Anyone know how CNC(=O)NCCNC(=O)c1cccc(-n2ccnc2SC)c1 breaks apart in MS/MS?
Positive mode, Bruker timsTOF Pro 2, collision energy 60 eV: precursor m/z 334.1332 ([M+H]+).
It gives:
174.0253	100	C9H6N2S+
175.0330	52	C9H7N2S+
190.0567	49	C10H10N2S+
218.0389	47	C10H8N3OS+
116.0506	31	C8H6N+
176.0405	24	C9H8N2S+
156.0691	23
203.0283	22	C10H7N2OS+
CCS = 184.5
